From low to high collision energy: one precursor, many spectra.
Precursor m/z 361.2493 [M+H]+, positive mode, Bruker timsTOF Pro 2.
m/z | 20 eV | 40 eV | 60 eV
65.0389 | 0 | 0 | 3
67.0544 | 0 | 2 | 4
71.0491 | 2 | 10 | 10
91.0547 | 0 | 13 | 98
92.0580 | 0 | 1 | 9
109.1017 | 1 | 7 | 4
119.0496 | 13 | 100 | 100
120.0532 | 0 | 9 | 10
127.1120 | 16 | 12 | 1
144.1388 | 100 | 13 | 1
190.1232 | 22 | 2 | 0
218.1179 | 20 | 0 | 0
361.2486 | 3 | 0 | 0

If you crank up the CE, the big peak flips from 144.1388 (C8H18NO+) to 119.0496 (C8H7O+).
Formula	C21H32N2O3
Smiles	Cc1ccccc1C(=O)NC(C(=O)NC(C)CCC1CCCO1)C(C)C
